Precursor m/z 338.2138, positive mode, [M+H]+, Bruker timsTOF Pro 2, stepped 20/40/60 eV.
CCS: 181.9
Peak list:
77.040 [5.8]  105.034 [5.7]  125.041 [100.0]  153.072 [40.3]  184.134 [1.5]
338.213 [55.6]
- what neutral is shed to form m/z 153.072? C10H19NO2
- Provide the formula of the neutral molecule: C19H28FNO3
- Number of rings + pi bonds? 6
- Enter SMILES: CCOc1ccc(CN2CCC3(CC2)C(O)CC3OCC)cc1F
